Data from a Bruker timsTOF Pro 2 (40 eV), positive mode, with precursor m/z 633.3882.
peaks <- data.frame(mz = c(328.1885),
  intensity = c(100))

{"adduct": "[2M+Na]+", "neutral_mass": "305.1991", "formula": "C18H27NO3", "precursor_ion": "C36H54N2NaO6+", "fragments": "328.1885 C18H27NNaO3+"}
